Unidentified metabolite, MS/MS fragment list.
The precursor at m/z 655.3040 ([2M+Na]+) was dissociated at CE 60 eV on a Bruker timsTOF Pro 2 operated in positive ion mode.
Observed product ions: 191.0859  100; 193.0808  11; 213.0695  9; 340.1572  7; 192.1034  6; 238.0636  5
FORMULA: C13H24N4O3S
NAME: N-{1-[(5-tert-butyl-1,2,4-oxadiazol-3-yl)methyl]piperidin-3-yl}methanesulfonamide
SMILES: CC(C)(C)c1nc(CN2CCCC(NS(C)(=O)=O)C2)no1
